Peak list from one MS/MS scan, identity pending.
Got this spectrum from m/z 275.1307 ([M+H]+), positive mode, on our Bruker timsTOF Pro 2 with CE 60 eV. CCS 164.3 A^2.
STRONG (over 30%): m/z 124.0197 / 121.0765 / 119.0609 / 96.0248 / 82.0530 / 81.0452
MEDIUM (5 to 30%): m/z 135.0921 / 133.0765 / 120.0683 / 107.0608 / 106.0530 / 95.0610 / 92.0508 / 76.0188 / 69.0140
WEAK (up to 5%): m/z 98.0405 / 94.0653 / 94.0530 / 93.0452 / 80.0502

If [M+H]+ is correct, the neutral compound is 275.1307 - 1.0073 = 274.1234 Da.
Formula: C14H15FN4O, +1.6 ppm, RDBE 9 (one of 21 candidates at 10 ppm).
Subformula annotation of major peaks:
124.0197 C6H3FNO+, loss of C8H13N3
121.0765 C7H9N2+, loss of C7H7FN2O
120.0683 C7H8N2+, loss of C7H8FN2O
119.0609 C7H7N2+, loss of C7H9FN2O
96.0248 C5H3FN+, loss of C9H13N3O
82.0530 C4H6N2+, loss of C10H10FN2O
81.0452 C4H5N2+, loss of C10H11FN2O
Proposed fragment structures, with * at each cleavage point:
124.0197 *C(=O)c1ccncc1F
121.0765 *C1CCc2nccn2C1
120.0683 *C1CCc2nccn2C1
119.0609 *C1CCc2nccn2C1
Final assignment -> 3-fluoro-N-({5H,6H,7H,8H-imidazo[1,2-a]pyridin-6-yl}methyl)pyridine-4-carboxamide, C14H15FN4O, O=C(NCC1CCc2nccn2C1)c1ccncc1F
